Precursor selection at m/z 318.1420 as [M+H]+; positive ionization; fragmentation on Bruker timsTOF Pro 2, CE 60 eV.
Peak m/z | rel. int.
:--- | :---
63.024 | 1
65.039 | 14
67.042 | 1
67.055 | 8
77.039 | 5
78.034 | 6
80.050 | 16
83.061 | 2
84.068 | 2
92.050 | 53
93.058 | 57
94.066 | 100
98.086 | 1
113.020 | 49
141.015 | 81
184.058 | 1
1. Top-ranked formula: C17H17F2N3O
2. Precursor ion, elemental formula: C17H18F2N3O+
3. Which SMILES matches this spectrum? C(c1cccnc1)N1CCN(C(=O)c2cccc(F)c2F)CC1
4. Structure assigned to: 1-(2,3-difluorobenzoyl)-4-[(pyridin-3-yl)methyl]piperazine
